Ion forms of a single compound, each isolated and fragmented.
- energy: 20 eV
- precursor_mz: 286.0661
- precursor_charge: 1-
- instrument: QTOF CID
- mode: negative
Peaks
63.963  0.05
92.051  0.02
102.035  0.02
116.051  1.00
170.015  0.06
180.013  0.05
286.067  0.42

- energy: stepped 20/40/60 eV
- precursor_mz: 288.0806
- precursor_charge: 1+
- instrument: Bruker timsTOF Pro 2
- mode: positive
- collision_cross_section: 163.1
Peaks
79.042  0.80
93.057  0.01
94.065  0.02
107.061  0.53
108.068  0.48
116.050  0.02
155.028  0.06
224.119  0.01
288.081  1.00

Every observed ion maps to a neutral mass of 287.0734 from 286.0661 as [M-H]-; 287.0733 from 288.0806 as [M+H]+.
Which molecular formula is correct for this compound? C14H13N3O2S
Can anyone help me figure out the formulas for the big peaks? from the [M-H]- precursor, 180.013 C8H6NO2S-, 170.015 C6H6N2O2S-, 116.051 C8H6N-, 63.963 O2S-
Which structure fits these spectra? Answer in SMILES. N#Cc1ccc(CS(=O)(=O)NCc2cccnc2)cc1
Library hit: 1-(4-cyanophenyl)-N-[(pyridin-3-yl)methyl]methanesulfonamide
